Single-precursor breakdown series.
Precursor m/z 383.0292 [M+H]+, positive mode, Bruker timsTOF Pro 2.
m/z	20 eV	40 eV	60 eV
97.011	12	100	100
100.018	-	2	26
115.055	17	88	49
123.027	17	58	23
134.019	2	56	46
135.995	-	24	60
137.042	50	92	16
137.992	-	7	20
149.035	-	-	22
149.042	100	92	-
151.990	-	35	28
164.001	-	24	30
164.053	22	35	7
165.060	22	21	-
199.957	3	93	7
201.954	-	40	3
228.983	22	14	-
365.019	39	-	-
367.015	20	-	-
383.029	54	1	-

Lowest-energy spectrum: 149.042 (C9H9S+) on top. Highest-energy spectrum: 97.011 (C5H5S+) on top.
fragments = 365.019 C16H14ClN2O2S2+, 228.983 C8H6ClN2O2S+, 199.957 C7H3ClNO2S+, 164.053 C9H10NS+, 149.042 C9H9S+, 137.042 C8H9S+, 135.995 C7H3ClN+, 134.019 C8H6S+
formula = C16H15ClN2O3S2
name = 5-chloro-2-{[3-(hydroxymethyl)-4-(thiophen-3-yl)pyrrolidin-1-yl]sulfonyl}benzonitrile
smiles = N#Cc1cc(Cl)ccc1S(=O)(=O)N1CC(CO)C(c2ccsc2)C1
